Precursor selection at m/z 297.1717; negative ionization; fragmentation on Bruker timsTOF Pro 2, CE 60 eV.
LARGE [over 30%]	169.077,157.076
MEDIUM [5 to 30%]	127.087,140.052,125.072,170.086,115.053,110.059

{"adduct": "[M-H]-", "neutral_mass": "298.1794", "precursor_ion": "C17H21N4O-", "fragments": "170.086 C11H10N2-, 169.077 C11H9N2-, 157.076 C10H9N2-, 140.052 C10H6N-, 127.087 C6H11N2O-, 125.072 C6H9N2O-, 110.059 C6H8NO-", "formula": "C17H22N4O", "rdbe": "9", "groups": "amide, tertiary amine, benzene ring, pyrrolidine, pyrazole", "name": "2-(1-{[5-(3-methylphenyl)-1H-pyrazol-4-yl]methyl}pyrrolidin-3-yl)acetamide", "smiles": "Cc1cccc(-c2[nH]ncc2CN2CCC(CC(N)=O)C2)c1"}
